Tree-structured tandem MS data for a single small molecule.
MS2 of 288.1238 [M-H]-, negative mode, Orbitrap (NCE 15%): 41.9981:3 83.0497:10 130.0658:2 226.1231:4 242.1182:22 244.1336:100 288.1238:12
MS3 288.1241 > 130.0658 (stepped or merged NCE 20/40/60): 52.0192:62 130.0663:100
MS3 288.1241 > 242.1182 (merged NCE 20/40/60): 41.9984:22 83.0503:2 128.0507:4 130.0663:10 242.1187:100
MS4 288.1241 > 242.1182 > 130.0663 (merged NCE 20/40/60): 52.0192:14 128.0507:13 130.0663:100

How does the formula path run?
C16H18NO4- -(C7H10O4)-> C9H8N-
C16H18NO4- -(CH2O2)-> C15H16NO2- -(C6H8O2)-> C9H8N-
{"formula": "C16H19NO4", "name": "1-(oxane-2-amido)-2,3-dihydro-1H-indene-1-carboxylic acid", "smiles": "O=C(NC1(C(=O)O)CCc2ccccc21)C1CCCCO1"}
